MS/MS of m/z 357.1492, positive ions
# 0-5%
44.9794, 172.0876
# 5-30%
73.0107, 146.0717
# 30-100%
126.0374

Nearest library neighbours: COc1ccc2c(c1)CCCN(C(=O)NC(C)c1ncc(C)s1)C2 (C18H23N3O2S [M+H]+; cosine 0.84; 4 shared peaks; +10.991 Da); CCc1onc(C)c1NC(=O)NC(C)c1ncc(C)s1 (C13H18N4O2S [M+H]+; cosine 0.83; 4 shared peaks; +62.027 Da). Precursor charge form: [M+H]+. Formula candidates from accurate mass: C17H20N6OS (0.0 ppm), C21H21FO4 (-1.3 ppm), C14H18F2N6O3 (+3.0 ppm); 40 CHNOPSFCl formulas within 5 ppm. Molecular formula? C17H20N6OS. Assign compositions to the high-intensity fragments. 146.0717 C8H8N3+; 126.0374 C6H8NS+. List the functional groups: nitrile; urea; pyridine; piperazine; thiazole. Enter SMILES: Cc1csc(C(C)NC(=O)N2CCN(c3ccc(C#N)cn3)CC2)n1. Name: 4-(5-cyanopyridin-2-yl)-N-[1-(4-methyl-1,3-thiazol-2-yl)ethyl]piperazine-1-carboxamide. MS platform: Orbitrap ID-X. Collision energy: NCE 60.
